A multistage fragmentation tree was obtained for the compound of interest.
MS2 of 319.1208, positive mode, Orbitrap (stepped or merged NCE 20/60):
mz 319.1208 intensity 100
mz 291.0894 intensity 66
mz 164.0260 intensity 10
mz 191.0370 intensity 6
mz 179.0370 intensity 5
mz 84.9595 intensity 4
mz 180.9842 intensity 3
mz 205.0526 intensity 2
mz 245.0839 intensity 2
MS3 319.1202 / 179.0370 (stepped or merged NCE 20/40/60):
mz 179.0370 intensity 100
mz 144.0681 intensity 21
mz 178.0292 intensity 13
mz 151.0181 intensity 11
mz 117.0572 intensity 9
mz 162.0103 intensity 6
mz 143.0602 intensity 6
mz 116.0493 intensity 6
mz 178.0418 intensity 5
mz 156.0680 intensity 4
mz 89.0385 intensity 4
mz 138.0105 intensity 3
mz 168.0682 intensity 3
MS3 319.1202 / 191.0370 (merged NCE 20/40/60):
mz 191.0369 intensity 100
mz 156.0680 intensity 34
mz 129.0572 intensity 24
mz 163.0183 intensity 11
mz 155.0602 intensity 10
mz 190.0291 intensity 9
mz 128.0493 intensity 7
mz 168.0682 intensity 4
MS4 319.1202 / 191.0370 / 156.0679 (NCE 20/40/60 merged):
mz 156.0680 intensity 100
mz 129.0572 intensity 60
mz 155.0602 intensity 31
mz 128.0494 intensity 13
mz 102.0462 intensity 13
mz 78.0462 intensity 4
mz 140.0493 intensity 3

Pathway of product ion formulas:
C17H20ClN2O2+, minus C8H12O2 gives C9H8ClN2+
C17H20ClN2O2+, minus C7H12O2 gives C10H8ClN2+, minus Cl gives C10H8N2+
1. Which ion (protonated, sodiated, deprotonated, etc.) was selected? [M+H]+
2. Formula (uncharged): C17H19ClN2O2
3. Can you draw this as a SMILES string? CCOC(=O)C1CCN(c2ccnc3cc(Cl)ccc23)CC1
